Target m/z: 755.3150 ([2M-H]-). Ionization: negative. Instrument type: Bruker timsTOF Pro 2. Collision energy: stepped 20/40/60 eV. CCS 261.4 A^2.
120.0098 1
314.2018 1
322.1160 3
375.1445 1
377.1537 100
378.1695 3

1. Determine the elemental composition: C19H26N2O4S
2. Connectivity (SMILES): C=CCNS(=O)(=O)c1cccc(C(=O)N2CCC(C3CCCO3)CC2)c1
